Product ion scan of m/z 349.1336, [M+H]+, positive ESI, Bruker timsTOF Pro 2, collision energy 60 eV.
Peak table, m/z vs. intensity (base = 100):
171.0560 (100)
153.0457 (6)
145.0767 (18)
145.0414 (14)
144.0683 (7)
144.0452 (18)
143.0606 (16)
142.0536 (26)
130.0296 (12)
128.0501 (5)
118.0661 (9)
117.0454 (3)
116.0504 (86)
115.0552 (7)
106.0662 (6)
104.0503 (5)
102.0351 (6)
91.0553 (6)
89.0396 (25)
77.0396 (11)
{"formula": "C16H20N4O3S", "groups": "amide, sulfonamide, benzene ring, pyrrolidine, pyrazole", "smiles": "CS(=O)(=O)N1CCC(CNC(=O)c2ccnn2-c2ccccc2)C1"}
